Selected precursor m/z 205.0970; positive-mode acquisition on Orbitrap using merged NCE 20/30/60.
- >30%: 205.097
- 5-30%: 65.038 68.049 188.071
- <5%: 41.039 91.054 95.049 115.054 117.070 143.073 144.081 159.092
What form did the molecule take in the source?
[M+H]+
From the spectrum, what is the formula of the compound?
C11H12N2O2
Proposed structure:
O=C(O)c1ccc(NC2=NCCC2)cc1
Common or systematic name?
4-[(3,4-dihydro-2H-pyrrol-5-yl)amino]benzoic acid
